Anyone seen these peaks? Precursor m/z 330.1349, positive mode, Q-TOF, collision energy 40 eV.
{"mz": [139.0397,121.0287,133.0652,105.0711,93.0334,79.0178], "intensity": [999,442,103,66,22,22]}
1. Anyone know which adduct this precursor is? [M+H]+
2. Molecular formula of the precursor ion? C18H20NO5+
3. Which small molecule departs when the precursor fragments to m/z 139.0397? C11H13NO2
4. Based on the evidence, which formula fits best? C18H19NO5
5. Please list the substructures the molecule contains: carboxylic acid; amide; benzene ring; furan
6. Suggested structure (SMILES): Cc1oc(CN(C)C(=O)C2COc3ccccc3C2)cc1C(=O)O
